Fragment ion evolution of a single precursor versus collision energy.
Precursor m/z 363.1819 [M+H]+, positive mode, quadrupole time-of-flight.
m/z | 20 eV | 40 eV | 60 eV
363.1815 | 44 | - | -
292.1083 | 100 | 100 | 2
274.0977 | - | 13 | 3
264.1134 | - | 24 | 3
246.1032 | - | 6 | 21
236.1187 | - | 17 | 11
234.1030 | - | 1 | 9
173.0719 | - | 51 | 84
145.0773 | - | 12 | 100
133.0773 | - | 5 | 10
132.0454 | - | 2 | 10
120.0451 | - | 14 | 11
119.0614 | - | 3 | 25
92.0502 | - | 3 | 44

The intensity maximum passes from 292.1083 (C17H14N3O2+) at low energy to 145.0773 (C9H9N2+) at high energy.
{"fragments": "292.1083 C17H14N3O2+; 274.0977 C17H12N3O+; 264.1134 C16H14N3O+; 246.1032 C16H12N3+; 236.1187 C15H14N3+; 173.0719 C10H9N2O+; 145.0773 C9H9N2+; 120.0451 C7H6NO+", "formula": "C21H22N4O2", "smiles": "Cc1cccn2c(=O)cc(CNc3ccccc3C(=O)N3CCCC3)nc12"}
